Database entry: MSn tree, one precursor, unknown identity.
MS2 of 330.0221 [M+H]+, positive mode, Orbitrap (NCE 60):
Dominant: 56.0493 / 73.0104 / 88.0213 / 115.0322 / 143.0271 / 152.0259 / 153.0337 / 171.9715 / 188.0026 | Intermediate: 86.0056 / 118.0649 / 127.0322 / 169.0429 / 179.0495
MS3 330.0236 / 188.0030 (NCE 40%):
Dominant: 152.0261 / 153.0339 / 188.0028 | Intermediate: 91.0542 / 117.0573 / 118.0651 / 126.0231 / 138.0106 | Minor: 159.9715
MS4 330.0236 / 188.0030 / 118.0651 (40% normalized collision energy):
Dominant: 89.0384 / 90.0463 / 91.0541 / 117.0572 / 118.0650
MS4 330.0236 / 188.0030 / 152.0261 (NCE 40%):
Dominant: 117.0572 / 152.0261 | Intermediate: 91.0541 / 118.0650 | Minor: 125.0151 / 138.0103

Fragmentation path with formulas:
C13H14Cl2N3OS+, minus C5H6N2OS gives C8H8Cl2N+, minus Cl2 gives C8H8N+
C13H14Cl2N3OS+, minus C5H6N2OS gives C8H8Cl2N+, minus ClH gives C8H7ClN+
1. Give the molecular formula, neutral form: C13H13Cl2N3OS
2. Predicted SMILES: N1(C2=NC(=O)CS2)CCN(c2ccc(Cl)c(Cl)c2)CC1
